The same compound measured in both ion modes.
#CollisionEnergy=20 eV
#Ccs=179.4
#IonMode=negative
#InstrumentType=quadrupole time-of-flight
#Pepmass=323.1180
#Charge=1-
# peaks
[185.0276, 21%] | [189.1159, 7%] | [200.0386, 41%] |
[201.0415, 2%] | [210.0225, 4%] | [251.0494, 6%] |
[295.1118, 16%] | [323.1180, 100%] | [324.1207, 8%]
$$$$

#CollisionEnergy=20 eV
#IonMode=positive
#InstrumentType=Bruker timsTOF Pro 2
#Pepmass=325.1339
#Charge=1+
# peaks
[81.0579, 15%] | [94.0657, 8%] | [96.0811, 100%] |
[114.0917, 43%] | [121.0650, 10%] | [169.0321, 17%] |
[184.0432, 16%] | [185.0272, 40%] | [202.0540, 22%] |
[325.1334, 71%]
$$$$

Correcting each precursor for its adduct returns 324.1253 from 323.1180 as [M-H]-, 324.1266 from 325.1339 as [M+H]+.
formula: C14H20N4O3S
fragments: from the [M+H]+ precursor, 202.0540 C8H12NO3S+, 185.0272 C8H9O3S+, 184.0432 C8H10NO2S+, 169.0321 C8H9O2S+, 121.0650 C8H9O+
smiles: O=S(=O)(NCc1cn(C(C)C)nn1)c1ccc(OC)cc1C
